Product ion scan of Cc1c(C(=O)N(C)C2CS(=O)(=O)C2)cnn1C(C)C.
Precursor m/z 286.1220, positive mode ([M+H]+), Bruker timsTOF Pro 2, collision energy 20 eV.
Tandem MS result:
intense | 286.122 [C12H20N3O3S+]; 162.022 [C5H8NO3S+]; 151.087 [C8H11N2O+]; 109.040 [C5H5N2O+]
moderate | 244.076 [C9H14N3O3S+]; 206.129 [C11H16N3O+]; 179.106
faint | 221.152 [C12H19N3O+]
Collision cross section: 169.8
